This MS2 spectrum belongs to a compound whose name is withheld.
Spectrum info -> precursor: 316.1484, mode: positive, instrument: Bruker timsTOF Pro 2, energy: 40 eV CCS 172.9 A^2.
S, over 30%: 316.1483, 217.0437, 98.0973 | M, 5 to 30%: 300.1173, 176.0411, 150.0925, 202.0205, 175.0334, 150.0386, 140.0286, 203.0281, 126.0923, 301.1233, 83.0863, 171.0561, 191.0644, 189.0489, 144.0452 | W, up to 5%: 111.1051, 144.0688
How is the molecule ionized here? [M+H]+
Which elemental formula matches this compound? C17H21N3OS
SMILES: CSc1ncc(C(=O)N2CCCCCC2)n1-c1ccccc1
Which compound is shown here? 1-[2-(methylsulfanyl)-1-phenyl-1H-imidazole-5-carbonyl]azepane
